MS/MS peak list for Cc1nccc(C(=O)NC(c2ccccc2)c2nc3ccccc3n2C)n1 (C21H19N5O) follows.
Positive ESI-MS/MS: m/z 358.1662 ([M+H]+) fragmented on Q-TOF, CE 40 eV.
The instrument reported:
|ProductMz|INTENSITY|assignment|
|---:|---:|---:|
|221.108|100|C15H13N2+|
|180.081|8||
|220.100|5|C15H12N2+|
|206.084|4|C14H10N2+|
|93.045|3|C5H5N2+|
Collision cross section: 189.6
